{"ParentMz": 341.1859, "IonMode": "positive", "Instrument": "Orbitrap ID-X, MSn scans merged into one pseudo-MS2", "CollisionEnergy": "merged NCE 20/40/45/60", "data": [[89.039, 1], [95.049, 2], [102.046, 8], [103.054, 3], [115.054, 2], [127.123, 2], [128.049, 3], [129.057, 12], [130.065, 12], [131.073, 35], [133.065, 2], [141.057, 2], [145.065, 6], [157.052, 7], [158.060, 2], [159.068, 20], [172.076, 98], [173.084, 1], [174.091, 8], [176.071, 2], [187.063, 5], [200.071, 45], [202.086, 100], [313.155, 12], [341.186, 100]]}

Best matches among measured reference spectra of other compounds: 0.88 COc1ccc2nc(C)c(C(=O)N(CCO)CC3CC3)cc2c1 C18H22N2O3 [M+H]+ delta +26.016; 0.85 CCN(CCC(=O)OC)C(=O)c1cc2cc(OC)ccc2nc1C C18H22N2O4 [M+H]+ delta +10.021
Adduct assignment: [M+H]+
What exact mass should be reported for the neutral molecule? 340.1787
Which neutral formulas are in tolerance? C20H24N2O3 (-0.2 ppm), C13H24N8OS (-2.2 ppm), C14H25N6O2P (+2.8 ppm); 20 CHNOPSFCl formulas within 5 ppm
So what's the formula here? C20H24N2O3
Identify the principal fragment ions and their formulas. 313.155 C18H21N2O3+; 202.086 C12H12NO2+; 200.071 C12H10NO2+; 172.076 C11H10NO+; 159.068 C10H9NO+; 131.073 C9H9N+; 130.065 C9H8N+; 129.057 C9H7N+
Which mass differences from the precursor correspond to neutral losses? C2H4 (ethylene) to 313.155
Deduced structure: c1(C(=O)N2CCOCC3(CCC3)C2)cc2cc(OC)ccc2nc1C
